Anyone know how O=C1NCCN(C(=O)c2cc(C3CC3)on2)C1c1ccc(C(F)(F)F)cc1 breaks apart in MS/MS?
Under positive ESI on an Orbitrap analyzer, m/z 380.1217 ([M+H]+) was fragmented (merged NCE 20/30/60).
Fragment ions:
```text
44.0493 Th / 2 (C2H6N+)
45.0333 Th / 5
69.0331 Th / 7 (C4H5O+)
70.0283 Th / 2 (C3H4NO+)
80.0490 Th / 3 (C5H6N+)
135.0548 Th / 27 (C7H7N2O+)
154.0493 Th / 30
178.0976 Th / 4 (C9H12N3O+)
179.0814 Th / 100 (C9H11N2O2+)
253.0591 Th / 3 (C12H8F3N2O+)
271.0693 Th / 4 (C12H10F3N2O2+)
352.1267 Th / 20 (C17H17F3N3O2+)
380.1220 Th / 2 (C18H17F3N3O3+)
```
